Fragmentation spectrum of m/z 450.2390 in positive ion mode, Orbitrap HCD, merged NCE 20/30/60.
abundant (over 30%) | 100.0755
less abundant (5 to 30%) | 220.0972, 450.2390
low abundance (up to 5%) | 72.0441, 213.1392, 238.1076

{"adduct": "[M+H]+", "formula": "C26H31N3O4", "smiles": "CC(=O)NCCCOc1ccc(C(=O)N2CCC(N3C(=O)CCc4ccccc43)CC2)cc1"}
